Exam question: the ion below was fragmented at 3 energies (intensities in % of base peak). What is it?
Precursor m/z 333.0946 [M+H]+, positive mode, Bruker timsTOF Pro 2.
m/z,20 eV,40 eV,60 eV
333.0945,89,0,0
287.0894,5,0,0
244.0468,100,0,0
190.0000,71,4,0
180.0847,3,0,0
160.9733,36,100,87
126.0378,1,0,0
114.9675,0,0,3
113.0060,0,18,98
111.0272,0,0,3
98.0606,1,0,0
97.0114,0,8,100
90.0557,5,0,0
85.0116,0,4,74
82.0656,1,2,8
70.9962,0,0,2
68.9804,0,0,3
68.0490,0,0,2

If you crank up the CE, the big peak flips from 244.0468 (C10H14NO2S2+) to 97.0114 (C5H5S+).
{"fragments": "244.0468 C10H14NO2S2+; 190.0000 C6H8NO2S2+; 160.9733 C5H5O2S2+; 97.0114 C5H5S+; 85.0116 C4H5S+", "formula": "C13H20N2O4S2", "name": "2-[methyl({1-[(3-methylthiophen-2-yl)sulfonyl]piperidin-4-yl})amino]acetic acid", "smiles": "Cc1ccsc1S(=O)(=O)N1CCC(N(C)CC(=O)O)CC1"}
